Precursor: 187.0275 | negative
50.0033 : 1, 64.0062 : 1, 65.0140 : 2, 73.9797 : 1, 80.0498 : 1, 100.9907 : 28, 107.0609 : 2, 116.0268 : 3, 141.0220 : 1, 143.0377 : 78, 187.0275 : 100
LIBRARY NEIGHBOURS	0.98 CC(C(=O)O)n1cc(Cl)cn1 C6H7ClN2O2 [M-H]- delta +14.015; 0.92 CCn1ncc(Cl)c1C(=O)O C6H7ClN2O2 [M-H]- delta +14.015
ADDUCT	[M-H]-
FORMULA	C7H9ClN2O2
FRAGMENTS	143.0377 C6H8ClN2-, 100.9907 C3H2ClN2-
SMILES	CCC(C(=O)O)n1cc(Cl)cn1
INSTRUMENT	Orbitrap ID-X
COLLISION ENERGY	NCE 20/30/60 merged
